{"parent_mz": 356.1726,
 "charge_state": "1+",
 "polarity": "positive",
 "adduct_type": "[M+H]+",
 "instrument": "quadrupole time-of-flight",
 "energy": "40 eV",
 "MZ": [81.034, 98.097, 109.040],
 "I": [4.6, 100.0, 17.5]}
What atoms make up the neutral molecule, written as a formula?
C18H21N5O3
Predicted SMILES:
Cn1cc(-c2nc(C3CCCCCN3C(=O)Cc3ccoc3)no2)cn1
